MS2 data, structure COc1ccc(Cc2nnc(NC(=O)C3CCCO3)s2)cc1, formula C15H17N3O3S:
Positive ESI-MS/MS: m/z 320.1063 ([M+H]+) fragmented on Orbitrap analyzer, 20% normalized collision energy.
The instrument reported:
71.0489 [8]
114.0118 [5]
184.0539 [2]
212.0489 [2]
222.0696 [37]
320.1061 [100]
